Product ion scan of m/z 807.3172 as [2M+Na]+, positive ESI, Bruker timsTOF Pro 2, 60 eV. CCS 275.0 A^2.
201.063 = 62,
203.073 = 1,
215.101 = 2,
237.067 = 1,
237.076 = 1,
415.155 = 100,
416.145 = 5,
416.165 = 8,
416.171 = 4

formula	C22H21FN4O2
fragments	415.155 C22H21FN4NaO2+, 201.063 C9H10N2NaO2+
groups	amide, benzene ring, pyrazole, aryl fluoride
smiles	c1ccc(-n2ncc3c2CCCC3NC(=O)c2cccc(NC(C)=O)c2)c(F)c1
